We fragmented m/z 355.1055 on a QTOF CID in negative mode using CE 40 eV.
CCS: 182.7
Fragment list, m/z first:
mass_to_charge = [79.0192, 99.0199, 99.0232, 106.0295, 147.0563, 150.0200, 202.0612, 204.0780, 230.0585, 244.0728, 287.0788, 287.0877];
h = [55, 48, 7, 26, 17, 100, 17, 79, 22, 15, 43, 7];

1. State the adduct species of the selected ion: [M-H]-
2. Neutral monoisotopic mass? 356.1121
3. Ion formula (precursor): C17H15N4O5-
4. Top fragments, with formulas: 287.0788 C13H11N4O4-, 204.0780 C10H10N3O2-, 150.0200 C7H4NO3-, 99.0199 C3H3N2O2-, 79.0192 C5H3O-
5. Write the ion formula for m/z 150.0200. C7H4NO3-
6. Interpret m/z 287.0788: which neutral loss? C4H4O
7. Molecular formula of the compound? C17H16N4O5
8. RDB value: 12
9. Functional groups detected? amide, imide, urea, benzene ring, furan
10. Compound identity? N-{3-[(2,5-dioxoimidazolidin-1-yl)methyl]phenyl}-2-[(furan-2-yl)formamido]acetamide
11. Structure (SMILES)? c1ccoc1C(=O)NCC(=O)Nc1cccc(CN2C(=O)CNC2=O)c1
